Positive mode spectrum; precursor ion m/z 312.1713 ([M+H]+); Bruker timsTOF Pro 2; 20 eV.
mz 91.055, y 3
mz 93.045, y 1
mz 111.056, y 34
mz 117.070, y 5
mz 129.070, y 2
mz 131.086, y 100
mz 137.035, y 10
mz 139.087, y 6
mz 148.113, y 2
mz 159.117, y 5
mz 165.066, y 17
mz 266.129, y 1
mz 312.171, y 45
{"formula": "C18H21N3O2", "precursor_ion": "C18H22N3O2+", "fragments": "165.066 C8H9N2O2+, 131.086 C10H11+, 111.056 C5H7N2O+", "smiles": "CCOc1ncccc1NC(=O)NC(c1ccccc1)C1CC1"}
